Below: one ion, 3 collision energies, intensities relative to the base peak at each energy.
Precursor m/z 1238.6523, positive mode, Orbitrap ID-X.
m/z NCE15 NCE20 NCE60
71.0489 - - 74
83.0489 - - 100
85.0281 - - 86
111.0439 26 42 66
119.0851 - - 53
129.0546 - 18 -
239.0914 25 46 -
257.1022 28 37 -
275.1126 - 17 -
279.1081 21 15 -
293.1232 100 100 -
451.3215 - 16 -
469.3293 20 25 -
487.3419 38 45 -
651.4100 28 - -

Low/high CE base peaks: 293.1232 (C12H21O8+) / 83.0489 (C5H7O+).
Question: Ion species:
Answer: [M+NH4]+
Question: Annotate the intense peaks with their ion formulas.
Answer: 651.4100 C36H59O10+, 293.1232 C12H21O8+, 279.1081 C11H19O8+, 275.1126 C12H19O7+, 257.1022 C12H17O6+, 239.0914 C12H15O5+, 129.0546 C6H9O3+, 111.0439 C6H7O2+
Question: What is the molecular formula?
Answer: C59H96O26
Question: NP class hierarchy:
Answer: Terpenoids; Triterpenoids
Question: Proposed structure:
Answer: CC1OC(OC2C(O)COC(OC3C(C)OC(OC4C(OC(=O)C56CCC(C)(C)CC5C5=CCC7C8(C)CC(O)C(OC9OC(C)C(O)C(O)C9O)C(C)(CO)C8CCC7(C)C5(C)CC6O)OC(C)C(O)C4O)C(O)C3O)C2O)C(O)C(O)C1O
